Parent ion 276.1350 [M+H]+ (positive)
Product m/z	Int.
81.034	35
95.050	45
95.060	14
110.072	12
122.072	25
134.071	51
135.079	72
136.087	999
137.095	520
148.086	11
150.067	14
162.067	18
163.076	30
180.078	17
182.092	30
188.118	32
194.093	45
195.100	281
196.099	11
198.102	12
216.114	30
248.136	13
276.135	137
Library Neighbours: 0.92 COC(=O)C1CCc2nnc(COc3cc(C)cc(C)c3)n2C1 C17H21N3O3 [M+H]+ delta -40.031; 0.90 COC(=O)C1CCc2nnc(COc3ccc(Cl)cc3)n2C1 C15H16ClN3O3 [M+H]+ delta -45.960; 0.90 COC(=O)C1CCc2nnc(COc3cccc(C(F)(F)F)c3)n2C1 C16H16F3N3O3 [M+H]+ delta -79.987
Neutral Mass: 275.1270
Formula: C14H17N3O3
Fragments: 194.093 C9H12N3O2+, 136.087 C7H10N3+, 134.071 C7H8N3+, 95.050 C6H7O+, 81.034 C5H5O+
Smiles: C1CC(C(=O)OC)Cn2c(CCc3ccco3)nnc21
Instrument: Bruker timsTOF Pro 2
Collision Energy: 40 eV
Ccs: 160.3
